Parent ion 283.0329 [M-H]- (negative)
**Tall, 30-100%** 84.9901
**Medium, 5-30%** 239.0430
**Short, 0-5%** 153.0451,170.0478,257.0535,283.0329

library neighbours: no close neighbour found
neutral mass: 284.0409
formula: C12H7F3N2O3
smiles: O=C(O)c1cncc(-c2ccc(OC(F)(F)F)cc2)n1
instrument: Orbitrap ID-X
collision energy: NCE 30%
